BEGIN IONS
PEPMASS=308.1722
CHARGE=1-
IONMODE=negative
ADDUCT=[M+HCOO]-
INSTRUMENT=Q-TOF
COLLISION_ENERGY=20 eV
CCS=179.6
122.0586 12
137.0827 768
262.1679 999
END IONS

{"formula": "C13H21N5O", "fragments": "262.1679 C13H20N5O-; 137.0827 C6H9N4-", "groups": "urea, pyrimidine", "smiles": "CC(NC(=O)Nc1cnc(N(C)C)nc1)C1CCC1"}
